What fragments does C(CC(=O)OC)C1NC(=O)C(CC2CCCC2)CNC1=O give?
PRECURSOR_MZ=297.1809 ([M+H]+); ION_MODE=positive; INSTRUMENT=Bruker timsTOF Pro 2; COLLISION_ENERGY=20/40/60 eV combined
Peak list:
265.1554:100 137.0978:45 77.0397:20 237.1638:14 182.1194:10 91.0549:10 208.0726:2
CCS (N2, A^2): 170.3
